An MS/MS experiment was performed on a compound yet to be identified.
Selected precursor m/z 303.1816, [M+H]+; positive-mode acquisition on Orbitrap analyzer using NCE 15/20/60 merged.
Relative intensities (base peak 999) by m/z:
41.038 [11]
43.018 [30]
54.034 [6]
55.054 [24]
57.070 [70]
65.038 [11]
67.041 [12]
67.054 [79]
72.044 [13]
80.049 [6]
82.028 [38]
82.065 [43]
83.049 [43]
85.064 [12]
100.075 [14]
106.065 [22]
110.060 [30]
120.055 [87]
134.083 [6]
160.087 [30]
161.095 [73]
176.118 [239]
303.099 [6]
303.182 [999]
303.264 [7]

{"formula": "C16H22N4O2", "smiles": "CC(C)(C)c1cn2nc(C(=O)NCC3CCCO3)ccc2n1", "name": "2-tert-butyl-N-[(oxolan-2-yl)methyl]imidazo[1,2-b]pyridazine-6-carboxamide"}
